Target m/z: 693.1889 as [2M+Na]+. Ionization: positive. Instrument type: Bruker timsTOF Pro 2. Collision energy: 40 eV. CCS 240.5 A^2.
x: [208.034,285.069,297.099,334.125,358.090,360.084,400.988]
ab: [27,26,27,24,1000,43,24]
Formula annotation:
C14H19F2NO4S
What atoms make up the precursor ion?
C28H38F4N2NaO8S2+
